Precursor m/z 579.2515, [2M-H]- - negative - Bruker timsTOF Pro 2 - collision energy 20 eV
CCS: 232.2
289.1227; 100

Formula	C12H22N2O4S
Fragments	289.1227 C12H21N2O4S-
